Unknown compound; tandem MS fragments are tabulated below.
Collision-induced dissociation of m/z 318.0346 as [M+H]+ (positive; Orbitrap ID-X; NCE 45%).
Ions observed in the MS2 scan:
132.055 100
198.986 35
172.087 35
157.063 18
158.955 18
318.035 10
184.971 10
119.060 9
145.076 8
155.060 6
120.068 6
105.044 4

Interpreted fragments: 198.986 C7H8BrN2+; 184.971 C6H6BrN2+; 172.087 C10H10N3+; 158.955 C4H4BrN2+; 157.063 C9H7N3+; 145.076 C9H9N2+; 132.055 C7H6N3+; 119.060 C7H7N2+. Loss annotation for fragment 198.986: C6H5N3. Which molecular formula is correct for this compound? C13H12BrN5. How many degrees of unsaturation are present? 10. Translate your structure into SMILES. N#Cc1cc(N2CC(Cn3cc(Br)cn3)C2)ccn1.
